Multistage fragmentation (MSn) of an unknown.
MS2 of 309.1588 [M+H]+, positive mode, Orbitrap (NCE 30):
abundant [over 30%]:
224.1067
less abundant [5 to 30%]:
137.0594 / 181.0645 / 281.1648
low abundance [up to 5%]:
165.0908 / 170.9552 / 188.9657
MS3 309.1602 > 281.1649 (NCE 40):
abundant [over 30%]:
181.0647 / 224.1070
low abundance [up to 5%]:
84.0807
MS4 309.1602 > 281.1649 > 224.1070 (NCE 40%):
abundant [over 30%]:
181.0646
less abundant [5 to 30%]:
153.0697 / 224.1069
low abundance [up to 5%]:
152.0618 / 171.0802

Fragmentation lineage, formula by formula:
C19H21N2O2+ -(CO)-> C18H21N2O+ -(C3H7N)-> C15H14NO+
So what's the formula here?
C19H20N2O2
Give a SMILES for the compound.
C1(CC)C(=O)NCCN1C(=O)c1ccc(-c2ccccc2)cc1
Structure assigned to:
4-(biphenyl-4-ylcarbonyl)-3-ethylpiperazin-2-one
